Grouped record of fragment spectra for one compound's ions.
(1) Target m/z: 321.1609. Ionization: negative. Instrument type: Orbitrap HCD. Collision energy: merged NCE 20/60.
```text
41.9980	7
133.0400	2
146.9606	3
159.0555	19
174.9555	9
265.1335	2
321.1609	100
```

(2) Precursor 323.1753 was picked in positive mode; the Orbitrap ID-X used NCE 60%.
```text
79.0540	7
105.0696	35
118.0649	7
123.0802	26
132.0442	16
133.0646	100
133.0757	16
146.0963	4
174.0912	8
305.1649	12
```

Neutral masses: 322.1682 from 321.1609 as [M-H]-, 322.1680 from 323.1753 as [M+H]+.
formula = C20H22N2O2
fragments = from the [M-H]- precursor, 159.0555 C9H7N2O-, 41.9980 CNO-
smiles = Cc1cc(C)cc(C(=O)Nc2cccc(N3CCCCC3=O)c2)c1
